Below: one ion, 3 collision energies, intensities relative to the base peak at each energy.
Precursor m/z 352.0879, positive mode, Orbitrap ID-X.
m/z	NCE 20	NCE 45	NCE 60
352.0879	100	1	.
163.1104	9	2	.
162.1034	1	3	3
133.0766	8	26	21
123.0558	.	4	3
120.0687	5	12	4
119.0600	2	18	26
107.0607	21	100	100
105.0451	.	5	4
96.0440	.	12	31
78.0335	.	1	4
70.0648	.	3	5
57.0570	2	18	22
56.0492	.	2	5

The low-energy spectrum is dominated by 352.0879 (C16H19ClN3O2S+), the high-energy spectrum by 107.0607 (C6H7N2+).
Question: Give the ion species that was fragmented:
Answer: [M+H]+
Question: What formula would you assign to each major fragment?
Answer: 133.0766 C8H9N2+; 120.0687 C7H8N2+; 119.0600 C7H7N2+; 107.0607 C6H7N2+; 57.0570 C3H7N+
Question: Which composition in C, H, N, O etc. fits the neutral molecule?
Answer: C16H18ClN3O2S
Question: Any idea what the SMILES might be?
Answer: c1cccnc1N1CC(N(C)S(=O)(=O)c2cccc(Cl)c2C)C1
Question: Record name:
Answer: 3-chloro-N,2-dimethyl-N-[1-(pyridin-2-yl)azetidin-3-yl]benzene-1-sulfonamide
